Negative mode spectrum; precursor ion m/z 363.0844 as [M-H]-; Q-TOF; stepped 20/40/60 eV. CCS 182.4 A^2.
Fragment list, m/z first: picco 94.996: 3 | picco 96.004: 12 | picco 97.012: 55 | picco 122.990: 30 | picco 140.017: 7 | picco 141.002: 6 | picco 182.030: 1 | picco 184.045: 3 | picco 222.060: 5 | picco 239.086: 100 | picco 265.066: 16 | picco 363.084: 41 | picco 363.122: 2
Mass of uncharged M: 364.0915. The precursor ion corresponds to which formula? C17H19N2O3S2-. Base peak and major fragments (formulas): 265.066 C12H13N2O3S-, 239.086 C11H15N2O2S-, 122.990 C6H3OS-, 97.012 C5H5S-, 96.004 C5H4S-. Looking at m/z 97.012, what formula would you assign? C5H5S-. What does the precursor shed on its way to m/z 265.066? C5H6S. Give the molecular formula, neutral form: C17H20N2O3S2. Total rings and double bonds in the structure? 9. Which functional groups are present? amide; morpholine; thiophene. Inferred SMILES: O=C(Cc1cccs1)NCC1CN(C(=O)Cc2cccs2)CCO1.
